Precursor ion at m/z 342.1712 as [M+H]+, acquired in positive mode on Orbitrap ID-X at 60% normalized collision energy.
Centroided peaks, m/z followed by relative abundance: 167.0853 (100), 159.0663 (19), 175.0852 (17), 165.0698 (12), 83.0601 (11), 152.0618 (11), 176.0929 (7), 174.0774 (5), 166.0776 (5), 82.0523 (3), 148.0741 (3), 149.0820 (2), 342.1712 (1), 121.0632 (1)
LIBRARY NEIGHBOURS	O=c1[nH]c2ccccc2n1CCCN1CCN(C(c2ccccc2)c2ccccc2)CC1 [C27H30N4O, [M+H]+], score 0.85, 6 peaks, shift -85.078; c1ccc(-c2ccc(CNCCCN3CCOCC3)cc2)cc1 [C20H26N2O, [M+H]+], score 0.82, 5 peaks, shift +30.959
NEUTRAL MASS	341.1640
CANDIDATE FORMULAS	C21H19N5 (-0.4 ppm), C15H26F3NO2S (+0.8 ppm), C20H23NO4 (+3.6 ppm), C12H28ClN5O2S (-3.8 ppm); 20 CHNOPSFCl formulas within 5 ppm
FORMULA	C21H19N5
SMILES	c1cccc(C(Nc2cc(-n3ccnc3C)ncn2)c2ccccc2)c1
